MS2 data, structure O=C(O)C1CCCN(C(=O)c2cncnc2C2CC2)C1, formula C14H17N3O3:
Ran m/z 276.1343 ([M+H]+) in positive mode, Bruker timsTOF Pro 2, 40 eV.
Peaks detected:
large [>30%]: m/z 94.066 [C6H8N+] 119.061 [C7H7N2+] 121.077 [C7H9N2+] 122.061 [C7H8NO+] 128.072 [C6H10NO2+] 131.061 [C8H7N2+] 147.056 [C8H7N2O+] 149.072 [C8H9N2O+]
Collision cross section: 162.9
